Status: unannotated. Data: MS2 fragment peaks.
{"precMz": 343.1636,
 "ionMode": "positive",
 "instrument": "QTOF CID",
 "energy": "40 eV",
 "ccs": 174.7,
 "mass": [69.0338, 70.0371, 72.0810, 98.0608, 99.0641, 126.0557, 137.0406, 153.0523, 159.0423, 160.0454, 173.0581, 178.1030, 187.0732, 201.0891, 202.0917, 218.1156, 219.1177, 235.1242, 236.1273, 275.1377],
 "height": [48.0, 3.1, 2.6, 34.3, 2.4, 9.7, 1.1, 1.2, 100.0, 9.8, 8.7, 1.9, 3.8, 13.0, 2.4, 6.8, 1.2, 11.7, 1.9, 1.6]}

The [M+H]+ assignment implies a neutral mass of 343.1636 - 1.0073 = 342.1563 Da.
Mass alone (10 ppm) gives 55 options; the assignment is C17H21F3N2O2, error +2.4 ppm, RDBE 7.
Going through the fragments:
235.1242 C13H16FN2O+, loss of C4H6F2O
218.1156 C11H15F3N+, loss of C6H7NO2
201.0891 C11H12F3+, loss of C6H10N2O2
187.0732 C10H10F3+, loss of C7H12N2O2
173.0581 C9H8F3+, loss of C8H14N2O2
126.0557 C6H8NO2+, loss of C11H14F3N
98.0608 C5H8NO+, loss of C12H14F3NO
69.0338 C4H5O+, loss of C13H17F3N2O
Formula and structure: C17H21F3N2O2; CC(C)(CNC(=O)CNC(=O)C1CC1)c1cccc(C(F)(F)F)c1
